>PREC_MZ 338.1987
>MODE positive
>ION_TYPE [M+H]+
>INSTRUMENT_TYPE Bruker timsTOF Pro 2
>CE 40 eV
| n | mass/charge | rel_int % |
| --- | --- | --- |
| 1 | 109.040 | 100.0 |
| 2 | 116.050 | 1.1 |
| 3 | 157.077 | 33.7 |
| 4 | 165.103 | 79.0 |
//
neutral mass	337.1903
candidate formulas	C13H25F2N5O3 (-3.3 ppm), C19H23N5O (+3.4 ppm), C13H28FN5O2S (-9.9 ppm); 22 CHNOPSFCl formulas within 10 ppm
formula	C19H23N5O
groups	amide; benzene ring; imidazole; pyrazole
smiles	N(Cc1ccccc1-c1ncc[nH]1)C(=O)c1cnn(CC(C)C)c1C
